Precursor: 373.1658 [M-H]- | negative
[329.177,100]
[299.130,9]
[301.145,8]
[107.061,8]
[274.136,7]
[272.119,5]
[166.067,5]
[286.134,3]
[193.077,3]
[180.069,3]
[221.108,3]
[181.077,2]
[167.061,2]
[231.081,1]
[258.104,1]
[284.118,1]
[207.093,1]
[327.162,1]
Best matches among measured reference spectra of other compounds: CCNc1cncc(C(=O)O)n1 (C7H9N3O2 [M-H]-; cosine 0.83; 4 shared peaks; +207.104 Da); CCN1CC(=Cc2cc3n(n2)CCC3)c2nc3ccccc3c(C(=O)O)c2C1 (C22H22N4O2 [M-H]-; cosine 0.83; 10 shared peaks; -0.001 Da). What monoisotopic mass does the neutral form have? 374.1743. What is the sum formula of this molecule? C22H22N4O2. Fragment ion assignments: 329.177 C21H21N4-; 301.145 C19H17N4-; 299.130 C19H15N4-; 286.134 C19H16N3-; 274.136 C18H16N3-; 272.119 C18H14N3-; 166.067 C12H8N-; 107.061 C6H7N2-. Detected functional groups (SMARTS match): carboxylic acid; tertiary amine; benzene ring; pyridine; pyrazole. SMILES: CCN1CC(=Cc2cnn3c2CCC3)c2nc3ccccc3c(C(=O)O)c2C1. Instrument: Bruker timsTOF Pro 2. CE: 40 eV. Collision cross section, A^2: 202.7.
